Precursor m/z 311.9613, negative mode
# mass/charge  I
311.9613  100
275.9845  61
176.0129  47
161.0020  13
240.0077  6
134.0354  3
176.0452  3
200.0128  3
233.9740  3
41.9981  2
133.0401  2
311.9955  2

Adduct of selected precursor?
[M-H]-
Computed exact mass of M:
312.9691
Formula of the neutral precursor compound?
C8H9Cl2N3O4S
Note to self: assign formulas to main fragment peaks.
275.9845 C8H7ClN3O4S-, 240.0077 C8H6N3O4S-, 176.0129 C4H6N3O3S-, 161.0020 C4H5N2O3S-
Present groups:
amide, sulfonamide
Compound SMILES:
Cc1onc(N)c1S(=O)(=O)NC(=O)C1CC1(Cl)Cl
Instrument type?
Orbitrap ID-X
Which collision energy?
20% (normalized)
